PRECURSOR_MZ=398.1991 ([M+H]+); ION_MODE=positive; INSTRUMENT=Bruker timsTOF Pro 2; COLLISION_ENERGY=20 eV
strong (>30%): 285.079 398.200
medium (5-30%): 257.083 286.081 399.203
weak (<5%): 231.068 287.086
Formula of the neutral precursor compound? C21H24FN5O2
Structure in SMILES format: CC(C(=O)NC1CCCCCC1)n1cnc2c(cnn2-c2ccc(F)cc2)c1=O
